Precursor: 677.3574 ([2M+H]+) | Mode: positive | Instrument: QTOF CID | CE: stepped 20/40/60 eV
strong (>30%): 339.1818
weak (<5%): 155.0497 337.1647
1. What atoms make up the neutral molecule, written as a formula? C19H22N4O2
2. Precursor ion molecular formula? C38H45N8O4+
3. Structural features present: amide; tertiary amine; benzene ring
4. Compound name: N-(2-{5-[(dimethylamino)methyl]-1,2,4-oxadiazol-3-yl}propan-2-yl)naphthalene-2-carboxamide
5. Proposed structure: CN(C)Cc1nc(C(C)(C)NC(=O)c2ccc3ccccc3c2)no1
